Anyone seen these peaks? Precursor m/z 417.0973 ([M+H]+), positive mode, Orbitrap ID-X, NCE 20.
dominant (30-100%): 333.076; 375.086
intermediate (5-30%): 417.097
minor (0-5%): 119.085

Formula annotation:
C24H16O7
Based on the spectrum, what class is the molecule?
Organoheterocyclic compounds > Benzopyrans > 1-benzopyrans
Connectivity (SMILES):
CC(=O)Oc1ccc2c(c1)Oc1cc(OC(C)=O)ccc1C21OC(=O)c2ccccc21
Which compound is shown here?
Fluorescein diacetate
